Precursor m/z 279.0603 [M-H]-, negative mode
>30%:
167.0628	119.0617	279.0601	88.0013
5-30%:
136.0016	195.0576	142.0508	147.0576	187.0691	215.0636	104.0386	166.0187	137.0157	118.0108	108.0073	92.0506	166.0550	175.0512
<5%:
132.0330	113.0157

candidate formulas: C8H14ClFN6S (+0.9 ppm), C10H11F3N2O4 (+1.7 ppm), C10H14ClF5O (+8.0 ppm), C11H18FO3PS (-8.0 ppm), C8H9ClN10 (-8.7 ppm); 45 CHNOPSFCl formulas within 10 ppm
formula: C10H11F3N2O4
fragments: 195.0576 C9H8FN2O2-; 187.0691 C8H9F2N2O-; 142.0508 C6H8NO3-; 136.0016 C4HF3NO-; 119.0617 C7H7N2-
smiles: CCCC(NC(=O)c1ncoc1C(F)(F)F)C(=O)O
instrument: Bruker timsTOF Pro 2
collision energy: stepped 20/40/60 eV
ccs: 160.1
